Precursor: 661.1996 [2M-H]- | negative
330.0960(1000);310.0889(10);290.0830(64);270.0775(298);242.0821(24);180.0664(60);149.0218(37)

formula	C15H16F3NO4
smiles	FC(F)(F)c1coc(C)c1C(=O)NC1CC2CC(C(=O)O)CC21
instrument	Bruker timsTOF Pro 2
collision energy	40 eV
ccs	239.0
